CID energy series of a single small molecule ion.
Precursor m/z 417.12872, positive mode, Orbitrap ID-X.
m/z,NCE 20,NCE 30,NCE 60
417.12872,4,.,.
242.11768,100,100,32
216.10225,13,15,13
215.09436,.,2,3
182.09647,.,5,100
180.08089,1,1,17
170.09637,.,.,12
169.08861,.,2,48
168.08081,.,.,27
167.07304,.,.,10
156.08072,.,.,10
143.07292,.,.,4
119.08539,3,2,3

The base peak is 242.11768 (C15H16NO2+) when the collision energy is low and 182.09647 (C13H12N+) when it is high.
1. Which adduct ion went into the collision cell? [M+H]+
2. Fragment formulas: 242.11768 C15H16NO2+, 216.10225 C13H14NO2+, 182.09647 C13H12N+, 180.08089 C13H10N+, 170.09637 C12H12N+, 168.08081 C12H10N+
3. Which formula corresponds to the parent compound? C21H21FN2O4S
4. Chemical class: Organoheterocyclic compounds > Indoles and derivatives > Carbazoles
5. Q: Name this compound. Ramatroban
6. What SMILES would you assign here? O=C(O)CCn1c2c(c3ccccc31)CC(NS(=O)(=O)c1ccc(F)cc1)CC2
